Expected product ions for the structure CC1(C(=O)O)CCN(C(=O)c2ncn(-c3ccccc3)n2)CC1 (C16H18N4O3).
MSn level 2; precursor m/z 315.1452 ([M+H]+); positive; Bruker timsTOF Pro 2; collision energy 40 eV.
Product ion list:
mzs = np.array([117.0453, 172.0513, 189.0779, 190.0643, 201.0780])
intensities = np.array([2.0, 100.0, 6.3, 4.9, 8.3])
annotation = ["", "C9H6N3O+", "C9H9N4O+", "", "C10H9N4O+"]
